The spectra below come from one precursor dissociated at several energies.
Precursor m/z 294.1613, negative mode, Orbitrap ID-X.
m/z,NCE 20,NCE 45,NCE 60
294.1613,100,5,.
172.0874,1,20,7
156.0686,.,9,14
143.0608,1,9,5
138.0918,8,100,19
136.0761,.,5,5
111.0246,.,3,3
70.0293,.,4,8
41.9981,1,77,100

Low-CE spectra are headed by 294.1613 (C18H20N3O-); high-CE spectra are headed by 41.9981 (CNO-).
Which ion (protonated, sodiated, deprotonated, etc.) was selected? [M-H]-. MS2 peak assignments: 172.0874 C10H10N3-, 156.0686 C10H8N2-, 138.0918 C8H12NO-, 41.9981 CNO-. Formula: C18H21N3O. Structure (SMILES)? O=C(NCc1ccc(-c2cnc[nH]2)cc1)C1CC12CCCC2.
